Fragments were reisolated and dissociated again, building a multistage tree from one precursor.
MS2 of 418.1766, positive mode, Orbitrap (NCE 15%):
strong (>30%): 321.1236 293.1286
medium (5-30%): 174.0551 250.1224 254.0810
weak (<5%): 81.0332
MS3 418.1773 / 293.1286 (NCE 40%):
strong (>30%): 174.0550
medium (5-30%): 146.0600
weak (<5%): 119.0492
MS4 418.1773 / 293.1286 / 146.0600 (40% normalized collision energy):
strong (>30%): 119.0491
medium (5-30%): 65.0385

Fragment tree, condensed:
C24H24N3O4+, minus C6H7NO2 gives C18H17N2O2+, minus C9H9NO gives C9H8NO+
Adduct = [M+H]+
Formula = C24H23N3O4
Smiles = COc1ccc2cc(C(=O)NC(Cc3ccccc3)C(=O)NCc3ccco3)[nH]c2c1
